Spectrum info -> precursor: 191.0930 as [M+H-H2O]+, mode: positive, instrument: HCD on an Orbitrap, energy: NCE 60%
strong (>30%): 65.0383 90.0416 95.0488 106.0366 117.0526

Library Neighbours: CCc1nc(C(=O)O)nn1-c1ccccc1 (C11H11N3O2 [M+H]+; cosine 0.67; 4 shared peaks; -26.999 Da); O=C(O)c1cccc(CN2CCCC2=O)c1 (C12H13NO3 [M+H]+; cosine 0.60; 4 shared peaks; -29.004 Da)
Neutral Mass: 208.0960
Formula: C9H12N4O2
Smiles: O=C(O)C1=C(C)N(C)c2ncnn2C1C
